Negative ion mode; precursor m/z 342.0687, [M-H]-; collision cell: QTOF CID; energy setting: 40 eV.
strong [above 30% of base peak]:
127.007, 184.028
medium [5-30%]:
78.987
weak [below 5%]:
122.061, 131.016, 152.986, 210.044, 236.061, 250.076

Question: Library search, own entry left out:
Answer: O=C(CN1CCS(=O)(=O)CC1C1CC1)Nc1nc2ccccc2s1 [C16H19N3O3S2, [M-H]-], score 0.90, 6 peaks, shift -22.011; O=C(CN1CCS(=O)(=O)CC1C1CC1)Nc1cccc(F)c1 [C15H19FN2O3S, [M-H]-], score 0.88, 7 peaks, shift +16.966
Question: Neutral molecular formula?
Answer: C14H18ClN3O3S
Question: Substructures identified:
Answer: amide; sulfone; tertiary amine; pyridine; aryl chloride
Question: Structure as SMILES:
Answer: O=C(CN1CCS(=O)(=O)CC1C1CC1)Nc1ccc(Cl)cn1
Question: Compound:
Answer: N-(5-chloropyridin-2-yl)-2-(3-cyclopropyl-1,1-dioxo-1lambda6-thiomorpholin-4-yl)acetamide
